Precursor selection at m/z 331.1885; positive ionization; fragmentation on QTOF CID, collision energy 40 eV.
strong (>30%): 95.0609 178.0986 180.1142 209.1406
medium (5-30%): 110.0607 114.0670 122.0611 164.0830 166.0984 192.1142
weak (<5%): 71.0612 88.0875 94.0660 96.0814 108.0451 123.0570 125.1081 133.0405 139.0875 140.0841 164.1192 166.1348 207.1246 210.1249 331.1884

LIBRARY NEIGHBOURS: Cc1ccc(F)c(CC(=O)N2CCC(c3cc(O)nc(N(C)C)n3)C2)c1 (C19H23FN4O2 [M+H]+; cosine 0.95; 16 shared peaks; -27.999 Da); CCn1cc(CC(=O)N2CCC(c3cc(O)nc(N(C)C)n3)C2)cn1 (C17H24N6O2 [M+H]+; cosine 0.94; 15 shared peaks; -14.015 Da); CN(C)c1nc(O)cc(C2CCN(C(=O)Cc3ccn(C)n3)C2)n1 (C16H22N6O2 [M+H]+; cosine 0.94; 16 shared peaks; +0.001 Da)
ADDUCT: [M+H]+
CANDIDATE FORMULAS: C16H22N6O2 (+2.4 ppm), C11H23ClN10 (+5.0 ppm), C21H24F2O (+5.2 ppm); 38 CHNOPSFCl formulas within 10 ppm
FORMULA: C16H22N6O2
SMILES: CN(C)c1nc(O)cc(C2CCN(C(=O)Cc3cnn(C)c3)C2)n1
